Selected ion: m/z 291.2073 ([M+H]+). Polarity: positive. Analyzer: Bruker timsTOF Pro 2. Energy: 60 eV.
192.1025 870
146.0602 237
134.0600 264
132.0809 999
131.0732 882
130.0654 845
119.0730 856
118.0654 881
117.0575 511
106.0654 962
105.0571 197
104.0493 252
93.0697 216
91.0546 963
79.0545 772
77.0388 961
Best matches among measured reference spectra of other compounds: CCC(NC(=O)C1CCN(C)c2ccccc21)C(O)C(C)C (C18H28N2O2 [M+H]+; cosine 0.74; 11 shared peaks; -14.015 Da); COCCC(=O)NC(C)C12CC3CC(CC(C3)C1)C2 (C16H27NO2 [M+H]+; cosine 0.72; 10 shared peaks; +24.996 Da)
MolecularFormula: C17H26N2O2
For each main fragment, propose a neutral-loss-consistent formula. 192.1025 C11H14NO2+; 132.0809 C9H10N+; 131.0732 C9H9N+; 119.0730 C8H9N+; 118.0654 C8H8N+; 106.0654 C7H8N+; 91.0546 C7H7+; 77.0388 C6H5+
What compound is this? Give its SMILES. Cc1cc(C(=O)N2CCCCC2C)ccc1NCCCO
Assigned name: 3-{[2-methyl-4-(2-methylpiperidine-1-carbonyl)phenyl]amino}propan-1-ol
